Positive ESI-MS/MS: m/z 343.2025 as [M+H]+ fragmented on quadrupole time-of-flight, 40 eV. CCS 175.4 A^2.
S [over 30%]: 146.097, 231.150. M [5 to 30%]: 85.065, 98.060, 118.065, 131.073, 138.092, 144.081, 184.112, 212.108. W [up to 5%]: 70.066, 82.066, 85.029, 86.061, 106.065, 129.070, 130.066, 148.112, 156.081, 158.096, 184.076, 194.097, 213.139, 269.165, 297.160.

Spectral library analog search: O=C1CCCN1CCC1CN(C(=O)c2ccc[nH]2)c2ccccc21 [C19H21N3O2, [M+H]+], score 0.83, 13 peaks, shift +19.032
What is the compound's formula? C20H26N2O3
Peak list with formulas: 231.150 C14H19N2O+, 184.112 C13H14N+, 146.097 C10H12N+, 138.092 C8H12NO+, 131.073 C9H9N+, 118.065 C8H8N+, 98.060 C5H8NO+, 85.065 C5H9O+
RDBE: 9
Putative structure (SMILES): C1(CCN2CCCC2=O)CN(C(=O)C2CC2OCC)c2ccccc21
